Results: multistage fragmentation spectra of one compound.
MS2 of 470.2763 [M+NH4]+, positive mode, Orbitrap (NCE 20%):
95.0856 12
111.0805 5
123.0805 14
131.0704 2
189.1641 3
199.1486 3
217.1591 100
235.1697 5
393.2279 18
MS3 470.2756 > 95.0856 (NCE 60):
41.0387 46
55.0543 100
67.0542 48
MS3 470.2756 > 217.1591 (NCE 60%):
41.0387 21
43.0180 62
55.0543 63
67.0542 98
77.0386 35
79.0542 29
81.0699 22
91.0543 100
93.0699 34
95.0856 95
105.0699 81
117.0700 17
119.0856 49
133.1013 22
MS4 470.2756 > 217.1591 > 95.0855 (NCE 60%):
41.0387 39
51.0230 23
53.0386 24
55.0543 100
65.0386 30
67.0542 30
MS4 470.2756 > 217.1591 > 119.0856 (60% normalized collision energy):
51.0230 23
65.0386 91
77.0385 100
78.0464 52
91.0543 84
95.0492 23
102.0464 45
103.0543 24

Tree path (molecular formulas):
C24H40NO8+ -(C17H29NO8)-> C7H11+
C24H40NO8+ -(C9H19NO7)-> C15H21O+ -(C8H10O)-> C7H11+
C24H40NO8+ -(C9H19NO7)-> C15H21O+ -(C6H10O)-> C9H11+
Question: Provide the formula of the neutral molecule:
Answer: C24H36O8
Question: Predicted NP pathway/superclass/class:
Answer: Terpenoids / Sesquiterpenoids / Eudesmane sesquiterpenoids
Question: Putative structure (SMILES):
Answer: CC(=O)OC(C)C(C)(O)C(=O)OC1CCC2(C)CC(=O)C(=C(C)C)CC2C1(C)OC(C)=O
